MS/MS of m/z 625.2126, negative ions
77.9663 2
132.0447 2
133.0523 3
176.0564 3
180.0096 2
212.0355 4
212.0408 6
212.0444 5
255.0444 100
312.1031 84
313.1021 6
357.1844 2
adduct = [2M-H]-
formula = C13H19N3O4S
smiles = S(N)(=O)(=O)c1cc(CCNC(=O)NCC=C)ccc1OC
name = 1-[2-(4-methoxy-3-sulfamoylphenyl)ethyl]-3-(prop-2-en-1-yl)urea
instrument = Bruker timsTOF Pro 2
collision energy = 20/40/60 eV combined
ccs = 232.5
